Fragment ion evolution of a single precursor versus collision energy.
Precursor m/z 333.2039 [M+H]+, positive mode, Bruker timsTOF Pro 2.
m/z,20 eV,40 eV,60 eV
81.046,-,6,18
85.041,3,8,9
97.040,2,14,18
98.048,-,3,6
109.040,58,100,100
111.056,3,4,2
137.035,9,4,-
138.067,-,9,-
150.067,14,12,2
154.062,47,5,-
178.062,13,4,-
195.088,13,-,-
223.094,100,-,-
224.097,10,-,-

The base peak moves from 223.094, C8H11N6O2+, at the lowest energy to 109.040, C5H5N2O+, at the highest.
Can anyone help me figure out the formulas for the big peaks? 223.094 C8H11N6O2+, 150.067 C7H8N3O+, 109.040 C5H5N2O+, 97.040 C4H5N2O+, 81.046 C4H5N2+. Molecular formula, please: C16H24N6O2. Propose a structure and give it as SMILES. Cc1nnc(Cn2nnc(C(=O)NC3CCCCCCC3)c2C)o1.
